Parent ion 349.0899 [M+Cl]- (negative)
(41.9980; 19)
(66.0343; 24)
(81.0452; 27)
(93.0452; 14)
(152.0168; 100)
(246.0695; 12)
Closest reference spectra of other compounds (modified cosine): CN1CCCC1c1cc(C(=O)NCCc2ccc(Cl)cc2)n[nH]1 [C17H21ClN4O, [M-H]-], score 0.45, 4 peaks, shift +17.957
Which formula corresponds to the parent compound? C16H18N4OS
Can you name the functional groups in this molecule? amide, thiophene, imidazole
What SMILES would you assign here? O=C(CC(c1ccsc1)n1cccc1)NCCc1cnc[nH]1
MS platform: Orbitrap ID-X
Collision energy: NCE 60
